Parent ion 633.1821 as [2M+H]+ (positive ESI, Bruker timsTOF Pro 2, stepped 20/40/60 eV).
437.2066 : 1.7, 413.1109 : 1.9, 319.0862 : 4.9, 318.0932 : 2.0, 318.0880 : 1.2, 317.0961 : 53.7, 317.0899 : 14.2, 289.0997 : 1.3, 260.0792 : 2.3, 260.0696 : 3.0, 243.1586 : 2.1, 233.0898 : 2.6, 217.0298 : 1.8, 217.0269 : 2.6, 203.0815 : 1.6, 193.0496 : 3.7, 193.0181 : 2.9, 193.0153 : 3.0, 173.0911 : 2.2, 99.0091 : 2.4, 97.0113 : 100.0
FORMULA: C16H16N2O3S
SMILES: O=C1CN(C(=O)c2cccc(OCc3cccs3)c2)CCN1
